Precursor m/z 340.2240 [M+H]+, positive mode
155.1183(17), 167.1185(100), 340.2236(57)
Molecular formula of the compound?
C17H29N3O4
Translate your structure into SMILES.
COCCn1nc(C)c(CNC(=O)C(C)(O)C2CCOCC2)c1C
Which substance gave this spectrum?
2-hydroxy-N-{[1-(2-methoxyethyl)-3,5-dimethyl-1H-pyrazol-4-yl]methyl}-2-(oxan-4-yl)propanamide
Instrument:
Bruker timsTOF Pro 2
Energy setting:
20 eV
Collision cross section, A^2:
177.4
